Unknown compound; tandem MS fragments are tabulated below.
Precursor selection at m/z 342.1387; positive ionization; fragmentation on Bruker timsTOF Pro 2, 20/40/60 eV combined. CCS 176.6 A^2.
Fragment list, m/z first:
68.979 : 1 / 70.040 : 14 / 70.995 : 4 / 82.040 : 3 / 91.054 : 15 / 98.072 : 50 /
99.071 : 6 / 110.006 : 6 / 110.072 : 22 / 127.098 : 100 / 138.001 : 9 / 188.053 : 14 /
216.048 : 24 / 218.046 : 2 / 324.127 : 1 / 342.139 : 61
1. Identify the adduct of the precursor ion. [M+H]+
2. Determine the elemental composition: C17H19N5OS
3. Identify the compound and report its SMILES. CCn1cnnc1CNC(=O)Cc1csc(Cc2ccccc2)n1
